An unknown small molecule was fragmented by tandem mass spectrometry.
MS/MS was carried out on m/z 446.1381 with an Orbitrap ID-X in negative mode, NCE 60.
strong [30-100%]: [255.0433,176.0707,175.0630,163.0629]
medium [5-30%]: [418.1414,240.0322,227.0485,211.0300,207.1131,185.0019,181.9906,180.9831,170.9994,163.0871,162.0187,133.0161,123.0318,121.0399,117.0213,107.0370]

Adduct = [M-H]-
Neutral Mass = 447.1464
Precursor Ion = C21H24N3O6S-
Fragments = 255.0433 C10H11N2O4S-; 185.0019 C6H5N2O3S-; 176.0707 C10H10NO2-; 175.0630 C10H9NO2-; 163.0629 C9H9NO2-; 133.0161 C7H3NO2-; 123.0318 C6H5NO2-; 117.0213 C7H3NO-
Formula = C21H25N3O6S
Rdbe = 11
Groups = amide; lactam; sulfonamide; benzene ring; piperidine; furan
Smiles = CCC1Oc2ccc(S(=O)(=O)N3CCC(C(=O)NCc4ccco4)CC3)cc2NC1=O
Name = 1-[(2-ETHYL-3-OXO-3,4-DIHYDRO-2H-1,4-BENZOXAZIN-6-YL)SULFONYL]-N-[(FURAN-2-YL)METHYL]PIPERIDINE-4-CARBOXAMIDE
